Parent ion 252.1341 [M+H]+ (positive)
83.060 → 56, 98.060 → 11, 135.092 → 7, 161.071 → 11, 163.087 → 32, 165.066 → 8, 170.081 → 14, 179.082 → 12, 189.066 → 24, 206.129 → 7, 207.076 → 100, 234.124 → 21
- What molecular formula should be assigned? C12H17N3O3
- Determine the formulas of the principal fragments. 207.076 C10H11N2O3+, 163.087 C9H11N2O+, 83.060 C4H7N2+
- Which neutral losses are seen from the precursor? C2H7N (dimethylamine or ethylamine) to 207.076
- Best-matching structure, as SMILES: C1(=O)CCC(C(=O)O)C(c2nccn2C)N1CC
- MS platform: Orbitrap ID-X
- Collision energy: NCE 30%
